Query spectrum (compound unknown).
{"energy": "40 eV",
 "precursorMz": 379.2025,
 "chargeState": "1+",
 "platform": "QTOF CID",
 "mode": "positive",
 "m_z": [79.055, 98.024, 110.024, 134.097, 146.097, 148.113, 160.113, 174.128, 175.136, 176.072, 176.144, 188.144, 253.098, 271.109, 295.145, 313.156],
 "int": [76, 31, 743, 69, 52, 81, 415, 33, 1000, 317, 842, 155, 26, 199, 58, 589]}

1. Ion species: [M+H]+
2. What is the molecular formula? C23H26N2O3
3. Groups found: amide; imide; benzene ring
4. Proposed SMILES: CC(C)c1ccc2c(c1)CCCN2C(=O)CN1C(=O)C2C3C=CC(C3)C2C1=O
